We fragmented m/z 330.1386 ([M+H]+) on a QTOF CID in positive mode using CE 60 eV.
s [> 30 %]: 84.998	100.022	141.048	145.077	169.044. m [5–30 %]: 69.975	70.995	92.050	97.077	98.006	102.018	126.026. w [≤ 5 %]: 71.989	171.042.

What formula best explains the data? C16H19N5OS. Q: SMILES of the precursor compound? Cc1nc(N(C)C)sc1C(=O)NC(C)c1nc2ccccc2[nH]1. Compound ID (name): N-[(1S)-1-(1H-1,3-benzodiazol-2-yl)ethyl]-2-(dimethylamino)-4-methyl-1,3-thiazole-5-carboxamide.
